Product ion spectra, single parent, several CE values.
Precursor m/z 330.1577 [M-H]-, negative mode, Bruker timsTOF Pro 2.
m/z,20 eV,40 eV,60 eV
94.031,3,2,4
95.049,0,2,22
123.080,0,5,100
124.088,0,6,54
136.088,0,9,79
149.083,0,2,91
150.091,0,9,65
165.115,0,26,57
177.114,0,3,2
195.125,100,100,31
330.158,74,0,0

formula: C16H21N5O3
smiles: CCCc1n[nH]c(C2CN(C(=O)Cn3ccccc3=O)CCO2)n1
